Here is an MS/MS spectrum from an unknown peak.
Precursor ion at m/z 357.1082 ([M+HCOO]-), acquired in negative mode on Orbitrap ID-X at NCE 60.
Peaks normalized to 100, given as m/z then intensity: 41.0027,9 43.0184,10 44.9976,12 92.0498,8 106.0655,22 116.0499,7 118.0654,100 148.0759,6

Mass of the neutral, [M+HCOO]- basis: 357.1082 - 44.9982 = 312.1100 Da
Formula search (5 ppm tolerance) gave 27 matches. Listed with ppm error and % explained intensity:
C11H17N6O3P +0.1 ppm, 100%
C12H17ClN6O2 -0.5 ppm, 100%
C17H16N2O4 -3.2 ppm, 100%
Result: C17H16N2O4 (-3.2 ppm, RDBE 11). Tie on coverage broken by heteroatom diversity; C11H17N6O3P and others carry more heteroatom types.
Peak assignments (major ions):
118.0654 C8H8N-, loss of C10H9NO6
116.0499 C8H6N-, loss of C10H11NO6
106.0655 C7H8N-, loss of C11H9NO6
92.0498 C6H6N-, loss of C12H11NO6
44.9976 CHO2-, loss of C17H16N2O4
43.0184 C2H3O-, loss of C16H14N2O5
41.0027 C2HO-, loss of C16H16N2O5
Substructure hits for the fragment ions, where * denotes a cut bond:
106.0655 *CN(*)c1ccccc1
92.0498 *Nc1ccccc1
Hence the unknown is O=C(Nc1ccccc1)OCC1CN(c2ccccc2)C(=O)O1, corresponding to C17H16N2O4.
